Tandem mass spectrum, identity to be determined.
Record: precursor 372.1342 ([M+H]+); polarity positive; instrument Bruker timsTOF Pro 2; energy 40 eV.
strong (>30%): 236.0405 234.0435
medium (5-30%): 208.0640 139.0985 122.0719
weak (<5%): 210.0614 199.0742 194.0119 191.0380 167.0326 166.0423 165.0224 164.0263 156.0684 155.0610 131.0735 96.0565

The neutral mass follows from [M+H]+ as 372.1342 - 1.0073 = 371.1269 Da.
Mass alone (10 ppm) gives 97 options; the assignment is C17H18ClN7O, error +2.1 ppm, RDBE 12.
Product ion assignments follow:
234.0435 C11H9ClN3O+, loss of C6H10N4
208.0640 C10H11ClN3+, loss of C7H8N4O
191.0380 C10H8ClN2+, loss of C7H11N5O
139.0985 C6H11N4+, loss of C11H8ClN3O
122.0719 C6H8N3+, loss of C11H11ClN4O
Fragment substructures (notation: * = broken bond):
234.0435 *C(=O)Nc1cc(C)n(-c2ccccc2Cl)n1
208.0640 *Nc1cc(C)n(-c2ccccc2Cl)n1
191.0380 *c1cc(C)n(-c2ccccc2Cl)n1
139.0985 *NCCNc1cnccn1
The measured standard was 3-[1-(2-chlorophenyl)-5-methyl-1H-pyrazol-3-yl]-1-{2-[(pyrazin-2-yl)amino]ethyl}urea (C17H18ClN7O), SMILES Cc1cc(NC(=O)NCCNc2cnccn2)nn1-c1ccccc1Cl.
